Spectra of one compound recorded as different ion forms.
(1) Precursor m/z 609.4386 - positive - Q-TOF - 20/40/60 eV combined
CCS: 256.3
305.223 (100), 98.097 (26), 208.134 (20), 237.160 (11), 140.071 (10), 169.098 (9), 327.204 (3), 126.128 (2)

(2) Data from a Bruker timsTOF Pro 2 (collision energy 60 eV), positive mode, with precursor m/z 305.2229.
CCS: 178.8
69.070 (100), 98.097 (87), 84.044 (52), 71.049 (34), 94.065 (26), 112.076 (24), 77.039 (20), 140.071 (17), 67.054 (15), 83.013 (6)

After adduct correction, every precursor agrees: 304.2157 from 609.4386 as [2M+H]+; 304.2156 from 305.2229 as [M+H]+.
formula: C18H28N2O2
fragments: from the [2M+H]+ precursor, 305.223 C18H29N2O2+; 237.160 C13H21N2O2+; 208.134 C12H18NO2+; 140.071 C7H10NO2+; 98.097 C6H12N+
smiles: C1CCCC1N1CC(C(=O)N(CC=C)C2CCCC2)CC1=O
